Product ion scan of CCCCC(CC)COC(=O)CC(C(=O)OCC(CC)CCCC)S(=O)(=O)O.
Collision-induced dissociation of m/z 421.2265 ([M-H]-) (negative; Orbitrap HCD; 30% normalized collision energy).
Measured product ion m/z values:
80.9646 1000 [HO3S-]
44.9977 90 [CHO2-]
421.2259 71 [C20H37O7S-]
